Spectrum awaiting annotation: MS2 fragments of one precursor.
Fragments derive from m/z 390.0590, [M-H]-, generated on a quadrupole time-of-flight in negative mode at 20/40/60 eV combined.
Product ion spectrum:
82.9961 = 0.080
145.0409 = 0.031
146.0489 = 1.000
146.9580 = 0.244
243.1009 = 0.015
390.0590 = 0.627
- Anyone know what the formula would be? C17H17N3O4S2
- What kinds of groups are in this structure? phenol; sulfonamide; benzene ring; pyrrolidine; thiophene
- Best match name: 2-methyl-4-{5-[1-(thiophene-2-sulfonyl)pyrrolidin-2-yl]-1,2,4-oxadiazol-3-yl}phenol
- Which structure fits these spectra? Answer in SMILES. Cc1cc(-c2noc(C3CCCN3S(=O)(=O)c3cccs3)n2)ccc1O
